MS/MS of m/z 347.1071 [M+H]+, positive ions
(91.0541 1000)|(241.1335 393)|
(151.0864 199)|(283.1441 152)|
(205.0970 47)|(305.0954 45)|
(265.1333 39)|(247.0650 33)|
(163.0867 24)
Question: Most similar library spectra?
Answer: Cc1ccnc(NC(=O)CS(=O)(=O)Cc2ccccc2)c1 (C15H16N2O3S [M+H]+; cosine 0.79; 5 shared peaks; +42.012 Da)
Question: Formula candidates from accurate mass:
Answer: C18H14N6S (-0.7 ppm), C14H25ClF2OS2 (-1.5 ppm), C17H18N2O4S (+3.2 ppm), C15H21ClFN2O2P (-4.3 ppm), C14H22ClF3O2S (+4.9 ppm); 46 CHNOPSFCl formulas within 5 ppm
Question: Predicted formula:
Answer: C17H18N2O4S
Question: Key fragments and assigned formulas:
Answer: 305.0954 C15H17N2O3S+; 151.0864 C8H11N2O+; 91.0541 C7H7+
Question: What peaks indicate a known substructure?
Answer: 91.0541 = benzyl/tropylium
Question: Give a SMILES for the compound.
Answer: CC(=O)Nc1cccc(NC(=O)CS(=O)(=O)Cc2ccccc2)c1
Question: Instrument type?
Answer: Orbitrap ID-X
Question: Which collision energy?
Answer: 20% (normalized)
